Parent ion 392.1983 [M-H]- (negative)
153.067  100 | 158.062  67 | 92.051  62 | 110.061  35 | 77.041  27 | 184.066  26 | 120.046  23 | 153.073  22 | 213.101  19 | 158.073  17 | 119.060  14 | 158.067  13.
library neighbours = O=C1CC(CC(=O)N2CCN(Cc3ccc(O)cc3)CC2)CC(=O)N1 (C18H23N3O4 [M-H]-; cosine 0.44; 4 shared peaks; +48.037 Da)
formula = C23H27N3O3
smiles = CCNC(=O)c1ccc(CNC(=O)C2CCCCN2C(=O)c2ccccc2)cc1
name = 1-benzoyl-N-{[4-(ethylcarbamoyl)phenyl]methyl}piperidine-2-carboxamide
instrument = Bruker timsTOF Pro 2
collision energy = 60 eV
ccs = 196.0
